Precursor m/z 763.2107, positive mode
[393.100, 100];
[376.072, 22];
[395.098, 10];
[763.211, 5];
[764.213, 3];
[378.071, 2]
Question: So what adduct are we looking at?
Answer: [2M+Na]+
Question: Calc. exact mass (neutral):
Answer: 370.1100
Question: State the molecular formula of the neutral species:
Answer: C18H18N4O3S
Question: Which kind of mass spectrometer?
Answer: Bruker timsTOF Pro 2
Question: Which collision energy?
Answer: 20/40/60 eV combined
Question: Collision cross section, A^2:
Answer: 273.2
